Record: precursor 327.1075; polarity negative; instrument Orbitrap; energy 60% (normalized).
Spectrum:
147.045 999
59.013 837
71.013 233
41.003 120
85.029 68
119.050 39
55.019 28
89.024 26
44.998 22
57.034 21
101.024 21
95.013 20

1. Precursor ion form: [M-H]-
2. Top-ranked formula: C15H20O8
3. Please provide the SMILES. O=C(CCOC1OC(CO)C(O)C(O)C1O)c1ccc(O)cc1
4. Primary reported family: Pinaceae
